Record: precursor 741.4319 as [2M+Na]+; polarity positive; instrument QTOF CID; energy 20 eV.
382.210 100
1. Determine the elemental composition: C20H29N3O3
